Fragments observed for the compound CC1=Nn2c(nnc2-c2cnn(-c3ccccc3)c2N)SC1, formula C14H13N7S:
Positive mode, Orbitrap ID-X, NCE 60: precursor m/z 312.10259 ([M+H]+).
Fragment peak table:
<pre>
mz 184.07414; I 100
mz 185.08195; I 33
mz 183.06635; I 13
mz 158.07108; I 8
mz 131.06004; I 7
mz 59.98997; I 7
mz 212.09314; I 6
mz 128.04915; I 5
mz 182.07123; I 5
mz 170.07112; I 5
mz 119.06008; I 4
mz 157.06313; I 4
</pre>
